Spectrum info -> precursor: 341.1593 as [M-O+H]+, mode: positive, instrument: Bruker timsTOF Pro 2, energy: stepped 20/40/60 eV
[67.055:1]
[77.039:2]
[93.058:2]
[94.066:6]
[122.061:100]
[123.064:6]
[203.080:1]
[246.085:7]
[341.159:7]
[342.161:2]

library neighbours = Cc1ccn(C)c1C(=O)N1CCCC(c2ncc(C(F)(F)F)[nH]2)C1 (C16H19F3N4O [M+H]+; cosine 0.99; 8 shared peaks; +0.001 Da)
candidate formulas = C9H19F3N10S (+0.7 ppm), C18H28O3S2 (-2.9 ppm), C10H21FN6O7 (+3.8 ppm), C18H20N4O4 (-4.3 ppm); 72 CHNOPSFCl formulas within 10 ppm
formula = C18H20N4O4
fragments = 122.061 C7H8NO+; 94.066 C6H8N+
smiles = CC(C)c1cc(C(=O)N2CC3CC2C3c2ocnc2C(N)=O)cc(=O)[nH]1
name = 5-{2-[2-hydroxy-6-(propan-2-yl)pyridine-4-carbonyl]-2-azabicyclo[2.1.1]hexan-5-yl}-1,3-oxazole-4-carboxamide
